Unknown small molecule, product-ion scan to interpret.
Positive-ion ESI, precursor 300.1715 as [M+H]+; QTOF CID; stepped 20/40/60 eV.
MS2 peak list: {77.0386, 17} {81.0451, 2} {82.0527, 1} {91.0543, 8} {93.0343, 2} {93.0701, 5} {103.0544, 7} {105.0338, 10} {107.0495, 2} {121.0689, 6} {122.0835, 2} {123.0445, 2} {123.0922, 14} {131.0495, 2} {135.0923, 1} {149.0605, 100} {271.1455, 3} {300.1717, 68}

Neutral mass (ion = [M+H]+): 300.1715 - 1.0073 = 299.1642 Da.
10 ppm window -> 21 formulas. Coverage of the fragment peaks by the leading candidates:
C14H22FN3O3 -1.0 ppm, 95%
C17H21N3O2 +2.8 ppm, 96%
C14H25N3O2S -8.4 ppm, 96%
Coverage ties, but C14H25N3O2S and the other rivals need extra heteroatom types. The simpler C17H21N3O2 is right (+2.8 ppm; RDBE 9).
Product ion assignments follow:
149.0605 C9H9O2+, loss of C8H13N3
123.0922 C7H11N2+, loss of C10H11NO2
105.0338 C7H5O+, loss of C10H17N3O
91.0543 C7H7+, loss of C10H15N3O2; benzyl/tropylium
77.0386 C6H5+, loss of C11H17N3O2; phenyl
Substructure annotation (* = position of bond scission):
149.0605 *Cc1cccc2c1OCCO2
123.0922 *C1CCCn2ccnc21
Identified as c1cc(CNCC2CCCn3ccnc32)c2c(c1)OCCO2 (molecular formula C17H21N3O2).
